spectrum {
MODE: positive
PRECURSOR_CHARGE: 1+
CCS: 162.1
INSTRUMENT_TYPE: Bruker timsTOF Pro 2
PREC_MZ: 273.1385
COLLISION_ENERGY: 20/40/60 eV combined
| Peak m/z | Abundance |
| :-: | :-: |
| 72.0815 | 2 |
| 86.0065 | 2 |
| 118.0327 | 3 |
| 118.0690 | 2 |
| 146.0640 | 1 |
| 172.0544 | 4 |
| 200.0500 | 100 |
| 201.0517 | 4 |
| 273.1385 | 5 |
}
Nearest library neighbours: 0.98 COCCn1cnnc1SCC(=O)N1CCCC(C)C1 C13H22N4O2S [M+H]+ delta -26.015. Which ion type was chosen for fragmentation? [M+H]+. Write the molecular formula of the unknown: C11H20N4O2S. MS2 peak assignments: 200.0500 C7H10N3O2S+; 172.0544 C6H10N3OS+. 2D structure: CCN(CC)C(=O)CSc1nncn1CCOC.
